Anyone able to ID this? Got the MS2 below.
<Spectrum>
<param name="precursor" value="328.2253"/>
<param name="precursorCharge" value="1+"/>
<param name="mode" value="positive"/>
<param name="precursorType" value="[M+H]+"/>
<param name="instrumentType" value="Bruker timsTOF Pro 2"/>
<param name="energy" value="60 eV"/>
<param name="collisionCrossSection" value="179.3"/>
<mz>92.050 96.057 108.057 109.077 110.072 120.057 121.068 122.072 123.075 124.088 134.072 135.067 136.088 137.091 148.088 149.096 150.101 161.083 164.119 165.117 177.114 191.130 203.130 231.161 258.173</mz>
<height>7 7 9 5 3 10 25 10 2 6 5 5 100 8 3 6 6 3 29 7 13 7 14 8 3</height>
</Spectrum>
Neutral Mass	327.2171
Precursor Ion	C17H26N7+
Formula	C17H25N7
Smiles	CCn1cnnc1C1CCCN(c2cc(N3CCCC3)ncn2)C1
Name	4-[3-(4-ethyl-4H-1,2,4-triazol-3-yl)piperidin-1-yl]-6-(pyrrolidin-1-yl)pyrimidine
